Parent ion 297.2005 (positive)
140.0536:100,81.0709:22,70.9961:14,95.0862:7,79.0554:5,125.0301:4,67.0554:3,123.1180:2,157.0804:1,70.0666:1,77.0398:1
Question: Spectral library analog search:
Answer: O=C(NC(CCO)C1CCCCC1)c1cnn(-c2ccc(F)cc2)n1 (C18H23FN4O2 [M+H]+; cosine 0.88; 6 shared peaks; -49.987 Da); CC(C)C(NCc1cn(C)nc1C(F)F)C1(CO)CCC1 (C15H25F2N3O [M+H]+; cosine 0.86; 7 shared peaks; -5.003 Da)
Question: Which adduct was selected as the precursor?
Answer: [M+H]+
Question: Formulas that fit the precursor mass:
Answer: C21H25F (-2.7 ppm), C16H28N2OS (+3.3 ppm), C12H28N2O6 (-5.1 ppm), C13H24N6O2 (-9.6 ppm); 14 CHNOPSFCl formulas within 10 ppm
Question: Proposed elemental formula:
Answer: C16H28N2OS
Question: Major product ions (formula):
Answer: 140.0536 C7H10NS+, 125.0301 C6H7NS+, 95.0862 C7H11+, 81.0709 C6H9+, 79.0554 C6H7+
Question: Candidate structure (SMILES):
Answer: C1CCCCC1C(CCO)NCc1csc(CCC)n1
Question: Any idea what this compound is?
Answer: 3-cyclohexyl-3-{[(2-propyl-1,3-thiazol-4-yl)methyl]amino}propan-1-ol
Question: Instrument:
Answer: Bruker timsTOF Pro 2
Question: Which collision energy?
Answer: 40 eV
Question: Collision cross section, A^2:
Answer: 174.9
